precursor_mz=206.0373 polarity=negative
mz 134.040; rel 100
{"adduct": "[M-H]-", "neutral_mass": "207.0444", "formula": "C9H6FN3O2", "groups": "carboxylic acid, benzene ring, aryl fluoride", "smiles": "O=C(O)c1cnnn1-c1cccc(F)c1", "instrument": "Orbitrap ID-X", "collision_energy": "15% (normalized)"}
